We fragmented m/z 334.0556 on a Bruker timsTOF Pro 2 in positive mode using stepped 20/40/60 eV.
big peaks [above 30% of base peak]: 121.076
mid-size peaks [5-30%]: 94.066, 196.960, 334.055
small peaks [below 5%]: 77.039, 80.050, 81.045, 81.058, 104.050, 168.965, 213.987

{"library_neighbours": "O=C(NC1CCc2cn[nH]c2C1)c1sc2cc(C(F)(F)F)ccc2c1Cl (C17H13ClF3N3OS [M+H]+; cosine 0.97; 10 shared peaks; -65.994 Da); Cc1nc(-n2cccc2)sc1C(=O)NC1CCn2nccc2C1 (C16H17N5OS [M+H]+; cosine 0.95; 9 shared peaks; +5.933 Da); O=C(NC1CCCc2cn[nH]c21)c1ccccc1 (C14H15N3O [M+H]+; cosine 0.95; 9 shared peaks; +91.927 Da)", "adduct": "[M+H]+", "formula": "C15H16BrN3O", "groups": "amide, benzene ring, pyrazole, aryl bromide", "smiles": "Cc1cc(Br)cc(C(=O)NC2CCc3cn[nH]c3C2)c1"}
